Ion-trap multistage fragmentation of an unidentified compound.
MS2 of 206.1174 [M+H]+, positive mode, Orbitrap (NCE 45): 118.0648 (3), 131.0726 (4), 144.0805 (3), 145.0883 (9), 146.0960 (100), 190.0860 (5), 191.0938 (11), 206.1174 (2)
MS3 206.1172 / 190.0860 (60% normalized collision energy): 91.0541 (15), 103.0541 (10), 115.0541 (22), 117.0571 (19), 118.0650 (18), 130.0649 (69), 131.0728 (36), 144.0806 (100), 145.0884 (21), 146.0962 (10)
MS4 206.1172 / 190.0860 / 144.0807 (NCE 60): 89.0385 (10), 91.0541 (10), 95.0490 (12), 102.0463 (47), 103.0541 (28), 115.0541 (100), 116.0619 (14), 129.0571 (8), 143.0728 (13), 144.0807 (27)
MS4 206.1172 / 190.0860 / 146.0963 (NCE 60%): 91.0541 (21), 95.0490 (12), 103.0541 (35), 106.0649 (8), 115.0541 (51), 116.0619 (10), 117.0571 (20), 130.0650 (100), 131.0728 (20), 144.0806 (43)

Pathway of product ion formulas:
C12H16NO2+, minus CH4 gives C11H12NO2+, minus CH2O2 gives C10H10N+
C12H16NO2+, minus CH4 gives C11H12NO2+, minus CO2 gives C10H12N+
Formula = C12H15NO2
Smiles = c1cc(N(C)C)ccc1C1(C(=O)O)CC1
